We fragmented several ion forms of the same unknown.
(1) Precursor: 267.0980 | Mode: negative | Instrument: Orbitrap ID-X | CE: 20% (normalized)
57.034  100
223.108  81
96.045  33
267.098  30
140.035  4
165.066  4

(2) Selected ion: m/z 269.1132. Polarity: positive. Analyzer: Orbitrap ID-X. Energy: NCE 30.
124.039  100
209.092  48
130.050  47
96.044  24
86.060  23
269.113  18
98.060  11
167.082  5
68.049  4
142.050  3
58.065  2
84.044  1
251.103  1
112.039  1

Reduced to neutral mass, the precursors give 268.1053 from 267.0980 as [M-H]-; 268.1059 from 269.1132 as [M+H]+.
Question: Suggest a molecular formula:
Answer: C12H16N2O5
Question: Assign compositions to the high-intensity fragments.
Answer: from the [M+H]+ precursor, 209.092 C10H13N2O3+, 130.050 C5H8NO3+, 124.039 C6H6NO2+, 96.044 C5H6NO+, 86.060 C4H8NO+
Question: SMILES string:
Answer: Cc1nc(C)c(C(=O)N2CCOCC2CC(=O)O)o1
